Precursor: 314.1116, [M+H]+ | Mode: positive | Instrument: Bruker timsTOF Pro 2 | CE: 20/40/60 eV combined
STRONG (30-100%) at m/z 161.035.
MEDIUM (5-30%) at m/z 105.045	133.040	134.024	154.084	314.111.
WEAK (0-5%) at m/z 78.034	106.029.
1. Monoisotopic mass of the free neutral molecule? 313.1038
2. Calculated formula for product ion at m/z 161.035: C8H5N2O2+
3. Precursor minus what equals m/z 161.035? C6H10F3N
4. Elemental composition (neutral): C14H14F3N3O2
5. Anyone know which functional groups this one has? amide, furan, pyrazole, trifluoromethyl
6. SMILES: CC1(CC(F)(F)F)CN(C(=O)c2c[nH]nc2-c2ccoc2)C1
